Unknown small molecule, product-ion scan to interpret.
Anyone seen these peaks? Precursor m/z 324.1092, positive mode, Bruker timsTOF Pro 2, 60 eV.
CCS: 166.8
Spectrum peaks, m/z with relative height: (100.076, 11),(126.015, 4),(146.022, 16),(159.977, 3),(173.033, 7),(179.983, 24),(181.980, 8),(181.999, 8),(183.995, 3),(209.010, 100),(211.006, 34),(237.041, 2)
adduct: [M+H]+
diagnostic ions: 100.076 = methylene-morpholinium
formula: C13H17ClF3N3O
rdbe: 5
groups: tertiary amine, aniline nitrogen, pyridine, morpholine, trifluoromethyl, aryl chloride
smiles: FC(F)(F)c1cnc(NCCCN2CCOCC2)c(Cl)c1
